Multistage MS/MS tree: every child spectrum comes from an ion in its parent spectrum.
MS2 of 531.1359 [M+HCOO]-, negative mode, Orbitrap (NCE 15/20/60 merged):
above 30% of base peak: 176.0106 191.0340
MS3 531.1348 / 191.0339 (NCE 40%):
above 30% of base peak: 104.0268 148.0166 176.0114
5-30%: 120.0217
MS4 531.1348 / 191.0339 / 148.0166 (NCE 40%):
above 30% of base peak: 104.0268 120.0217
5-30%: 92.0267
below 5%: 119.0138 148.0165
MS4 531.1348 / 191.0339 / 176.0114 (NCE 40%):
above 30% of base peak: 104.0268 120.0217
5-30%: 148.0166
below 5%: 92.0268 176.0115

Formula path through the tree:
C22H27O15-, minus C12H20O11 gives C10H7O4-, minus C2H3O gives C8H4O3-
C22H27O15-, minus C12H20O11 gives C10H7O4-, minus CH3 gives C9H4O4-
1. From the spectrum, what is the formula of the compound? C21H26O13
2. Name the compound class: Phenylpropanoids and polyketides / Coumarins and derivatives
3. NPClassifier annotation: Shikimates and Phenylpropanoids > Coumarins > Simple coumarins
4. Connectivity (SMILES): O1CC(O)C(O)C(O)C1OCC1OC(Oc2cc3oc(=O)ccc3cc2OC)C(O)C(O)C1O
5. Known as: Fabiatrin
